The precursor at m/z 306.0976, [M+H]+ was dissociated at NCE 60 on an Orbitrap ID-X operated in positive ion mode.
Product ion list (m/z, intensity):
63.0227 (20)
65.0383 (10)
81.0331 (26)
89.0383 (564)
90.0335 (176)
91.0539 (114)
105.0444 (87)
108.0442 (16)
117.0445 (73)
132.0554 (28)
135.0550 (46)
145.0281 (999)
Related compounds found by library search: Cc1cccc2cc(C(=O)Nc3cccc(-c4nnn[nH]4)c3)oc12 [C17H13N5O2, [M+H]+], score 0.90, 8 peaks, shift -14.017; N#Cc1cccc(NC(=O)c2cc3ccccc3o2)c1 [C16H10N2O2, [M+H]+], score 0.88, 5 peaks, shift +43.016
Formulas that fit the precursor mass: C16H19NOS2 (-1.6 ppm), C16H11N5O2 (-3.1 ppm), C14H10F3N5 (+4.9 ppm); 24 CHNOPSFCl formulas within 5 ppm
What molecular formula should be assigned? C16H11N5O2
Propose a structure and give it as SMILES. O=C(Nc1cccc(-c2nn[nH]n2)c1)c1cc2ccccc2o1
